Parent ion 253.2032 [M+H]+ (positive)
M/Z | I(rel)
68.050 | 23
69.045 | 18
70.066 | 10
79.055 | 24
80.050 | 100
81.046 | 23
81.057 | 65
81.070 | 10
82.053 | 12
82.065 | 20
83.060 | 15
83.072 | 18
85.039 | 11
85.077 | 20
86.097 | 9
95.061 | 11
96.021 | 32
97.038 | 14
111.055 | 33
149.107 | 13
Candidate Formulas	C10H25FN4O2 (-0.9 ppm), C13H24N4O (+3.6 ppm)
Formula	C13H24N4O
Name	N,N-dibutyl-1-ethyl-1H-1,2,3-triazole-5-carboxamide
Smiles	CCCCN(CCCC)C(=O)c1cnnn1CC
Instrument	Bruker timsTOF Pro 2
Collision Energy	60 eV
